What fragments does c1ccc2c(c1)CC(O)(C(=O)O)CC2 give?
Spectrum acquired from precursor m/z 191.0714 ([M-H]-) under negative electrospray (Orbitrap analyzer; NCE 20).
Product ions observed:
+++ [above 30% of base peak]	173.0603	191.0711
++ [5-30%]	129.0709	145.0657
